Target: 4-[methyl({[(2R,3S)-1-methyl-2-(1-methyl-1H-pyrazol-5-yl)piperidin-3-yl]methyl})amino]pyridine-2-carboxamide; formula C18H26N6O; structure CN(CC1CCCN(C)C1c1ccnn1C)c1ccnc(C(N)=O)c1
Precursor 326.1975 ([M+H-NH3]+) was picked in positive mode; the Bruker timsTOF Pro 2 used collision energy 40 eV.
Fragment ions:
#1 80.0504 [4] <C5H6N+>
#2 92.0503 [2] <C6H6N+>
#3 94.0662 [3] <C6H8N+>
#4 121.0767 [15] <C7H9N2+>
#5 133.0767 [5] <C8H9N2+>
#6 149.0718 [100] <C8H9N2O+>
#7 151.0874 [9] <C8H11N2O+>
